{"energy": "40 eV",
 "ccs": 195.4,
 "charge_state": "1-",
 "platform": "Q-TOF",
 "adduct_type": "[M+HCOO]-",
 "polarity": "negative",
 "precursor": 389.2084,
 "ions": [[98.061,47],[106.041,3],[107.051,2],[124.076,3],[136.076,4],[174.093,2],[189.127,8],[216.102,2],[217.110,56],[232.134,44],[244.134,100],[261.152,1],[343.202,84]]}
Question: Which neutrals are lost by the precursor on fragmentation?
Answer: CH2O2 (formic acid from the adduct) to 343.202
Question: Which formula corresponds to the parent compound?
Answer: C20H28N2O3
Question: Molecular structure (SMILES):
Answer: COc1ccc(C2(NC(=O)CCNC(=O)C3CC3C)CCCC2)cc1
